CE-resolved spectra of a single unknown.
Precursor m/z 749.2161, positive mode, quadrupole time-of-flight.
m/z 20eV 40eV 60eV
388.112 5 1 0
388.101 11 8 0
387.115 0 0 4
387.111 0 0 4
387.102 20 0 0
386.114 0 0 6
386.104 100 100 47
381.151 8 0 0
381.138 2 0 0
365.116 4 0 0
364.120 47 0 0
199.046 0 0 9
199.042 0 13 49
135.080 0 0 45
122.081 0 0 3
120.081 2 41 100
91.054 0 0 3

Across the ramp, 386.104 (C18H21NNaO5S+) is the base peak at the low end and 120.081 (C8H10N+) at the high end.
Adduct: [2M+Na]+
Fragments: 386.104 C18H21NNaO5S+, 199.042 C9H11O3S+, 135.080 C9H11O+, 120.081 C8H10N+
Formula: C18H21NO5S
Smiles: COc1cc(C)c(S(=O)(=O)NC(Cc2ccccc2)C(=O)O)cc1C
